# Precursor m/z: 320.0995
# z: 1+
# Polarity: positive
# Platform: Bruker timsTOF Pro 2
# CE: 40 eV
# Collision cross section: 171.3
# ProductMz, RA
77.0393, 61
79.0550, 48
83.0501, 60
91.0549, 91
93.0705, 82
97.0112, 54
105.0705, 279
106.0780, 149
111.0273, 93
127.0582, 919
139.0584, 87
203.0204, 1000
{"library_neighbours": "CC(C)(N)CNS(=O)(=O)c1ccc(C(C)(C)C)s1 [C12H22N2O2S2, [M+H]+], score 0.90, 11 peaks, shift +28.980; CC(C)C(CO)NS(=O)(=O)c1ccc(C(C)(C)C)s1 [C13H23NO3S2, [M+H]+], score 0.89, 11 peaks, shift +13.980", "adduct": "[M+H]+", "candidate_formulas": "C10H14FN5O6 (-1.8 ppm), C13H21NO4S2 (+3.2 ppm), C9H21NO9S (-4.6 ppm), C13H13F4N3O2 (-6.8 ppm), C17H13N5S (+9.6 ppm); 58 CHNOPSFCl formulas within 10 ppm", "formula": "C13H21NO4S2", "fragments": "203.0204 C8H11O2S2+; 139.0584 C8H11S+; 127.0582 C7H11S+; 83.0501 C5H7O+", "name": "5-tert-butyl-N-{[3-(hydroxymethyl)oxetan-3-yl]methyl}thiophene-2-sulfonamide", "smiles": "O1CC(CO)(CNS(=O)(=O)c2ccc(C(C)(C)C)s2)C1"}
